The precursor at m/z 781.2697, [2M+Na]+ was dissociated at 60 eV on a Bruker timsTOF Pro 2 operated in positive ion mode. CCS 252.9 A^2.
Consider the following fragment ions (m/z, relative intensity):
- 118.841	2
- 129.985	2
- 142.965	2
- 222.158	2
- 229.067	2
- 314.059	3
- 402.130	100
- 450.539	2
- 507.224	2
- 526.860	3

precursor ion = C40H40F6N2NaO6+
formula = C20H20F3NO3
groups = amide; methoxy; benzene ring; trifluoromethyl
name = 2-(2,4-dimethoxyphenyl)-1-[6-(trifluoromethyl)-1,2,3,4-tetrahydroquinolin-1-yl]ethan-1-one
smiles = c1cc(OC)cc(OC)c1CC(=O)N1CCCc2cc(C(F)(F)F)ccc21
